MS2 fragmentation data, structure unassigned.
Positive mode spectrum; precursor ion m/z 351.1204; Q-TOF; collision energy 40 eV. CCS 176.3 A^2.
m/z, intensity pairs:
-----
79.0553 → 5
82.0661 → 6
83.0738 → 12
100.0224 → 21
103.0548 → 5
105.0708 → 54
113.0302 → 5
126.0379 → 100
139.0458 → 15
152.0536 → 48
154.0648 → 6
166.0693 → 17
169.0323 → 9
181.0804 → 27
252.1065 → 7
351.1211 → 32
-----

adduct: [M+H]+
neutral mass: 350.1123
precursor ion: C17H23N2O2S2+
fragments: 152.0536 C8H10NS+; 126.0379 C6H8NS+; 105.0708 C8H9+
formula: C17H22N2O2S2
rdbe: 8
groups: sulfonamide; benzene ring; piperidine; thiazole
smiles: CCc1ccccc1S(=O)(=O)N1CCCC(c2nc(C)cs2)C1
